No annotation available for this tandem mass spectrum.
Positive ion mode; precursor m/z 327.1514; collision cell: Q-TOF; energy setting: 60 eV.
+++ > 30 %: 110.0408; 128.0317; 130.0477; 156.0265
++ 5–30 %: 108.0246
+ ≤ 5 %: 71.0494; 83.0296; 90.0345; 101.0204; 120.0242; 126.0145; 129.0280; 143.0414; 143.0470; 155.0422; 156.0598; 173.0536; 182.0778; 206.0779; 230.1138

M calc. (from [M+H]+): 327.1514 - 1.0073 = 326.1441 Da
We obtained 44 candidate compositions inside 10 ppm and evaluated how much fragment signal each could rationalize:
C16H20F2N2O3 -0.2 ppm, 100%
C11H26N4O3S2 -1.6 ppm, 97%
C12H16F2N8O +8.0 ppm, 100%
On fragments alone C16H20F2N2O3 and C12H16F2N8O are a draw. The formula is C16H20F2N2O3 (-0.2 ppm, RDBE 7).
MS2 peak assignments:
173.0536 C7H7F2N2O+, loss of C9H14O2
156.0265 C7H4F2NO+, loss of C9H17NO2
130.0477 C6H6F2N+, loss of C10H15NO3
128.0317 C6H4F2N+, loss of C10H17NO3
108.0246 C6H3FN+, loss of C10H18FNO3
71.0494 C4H7O+, loss of C12H14F2N2O2
Candidate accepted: C(=O)(NCC(C)C)c1cc(F)c(NC(=O)C2CCCO2)c(F)c1, C16H20F2N2O3.
